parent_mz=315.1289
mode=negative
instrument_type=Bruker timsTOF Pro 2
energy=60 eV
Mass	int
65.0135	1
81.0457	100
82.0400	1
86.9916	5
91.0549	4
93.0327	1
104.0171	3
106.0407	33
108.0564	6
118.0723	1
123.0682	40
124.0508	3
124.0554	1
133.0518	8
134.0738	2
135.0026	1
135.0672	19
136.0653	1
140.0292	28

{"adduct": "[M-H]-", "neutral_mass": "316.1358", "candidate_formulas": "C16H20N4OS (+1.2 ppm), C9H25N4O4PS (+8.7 ppm), C10H20ClF3N6 (-9.0 ppm); 42 CHNOPSFCl formulas within 10 ppm", "formula": "C16H20N4OS", "precursor_ion": "C16H19N4OS-", "fragments": "140.0292 C5H6N3S-, 108.0564 C5H6N3-, 106.0407 C5H4N3-, 91.0549 C7H7-, 86.9916 C3H3OS-", "smiles": "Nc1cc(C)nc(SC(C)C(=O)NCCc2ccccc2)n1"}
